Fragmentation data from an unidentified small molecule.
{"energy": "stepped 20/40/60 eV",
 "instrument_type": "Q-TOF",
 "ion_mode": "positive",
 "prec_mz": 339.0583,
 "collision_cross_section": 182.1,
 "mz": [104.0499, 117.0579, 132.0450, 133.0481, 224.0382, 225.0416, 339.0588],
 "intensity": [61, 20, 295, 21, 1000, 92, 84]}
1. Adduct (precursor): [M+H]+
2. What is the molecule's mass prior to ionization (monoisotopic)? 338.0507
3. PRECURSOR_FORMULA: C13H15N4O3S2+
4. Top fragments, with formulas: 224.0382 C10H10NO3S+; 132.0450 C8H6NO+; 104.0499 C7H6N+
5. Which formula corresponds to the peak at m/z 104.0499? C7H6N+
6. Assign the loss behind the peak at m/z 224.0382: C3H5N3S
7. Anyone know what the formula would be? C13H14N4O3S2
8. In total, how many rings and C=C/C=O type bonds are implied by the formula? 9
9. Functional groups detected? amide; aniline nitrogen; sulfonamide; benzene ring
10. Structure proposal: Cc1nnc(NC(=O)c2ccc(N3CCCS3(=O)=O)cc2)s1
